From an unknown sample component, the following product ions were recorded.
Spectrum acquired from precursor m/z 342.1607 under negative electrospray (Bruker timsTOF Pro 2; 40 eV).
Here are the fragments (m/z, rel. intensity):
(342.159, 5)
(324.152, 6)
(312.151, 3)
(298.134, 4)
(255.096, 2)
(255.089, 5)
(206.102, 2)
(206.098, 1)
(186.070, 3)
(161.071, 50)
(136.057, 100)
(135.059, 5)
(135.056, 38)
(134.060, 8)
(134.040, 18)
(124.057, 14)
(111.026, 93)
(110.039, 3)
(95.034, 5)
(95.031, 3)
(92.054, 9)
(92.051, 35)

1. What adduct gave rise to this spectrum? [M-H]-
2. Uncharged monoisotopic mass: 343.1696
3. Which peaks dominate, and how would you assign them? 161.071 C9H9N2O-; 136.057 C8H7FN-; 135.056 C7H7N2O-; 134.040 C8H5FN-; 92.051 C6H6N-
4. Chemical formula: C19H22FN3O2
5. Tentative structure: CC(NC(=O)c1cncc(C)c1)c1cc(F)ccc1N1CCOCC1
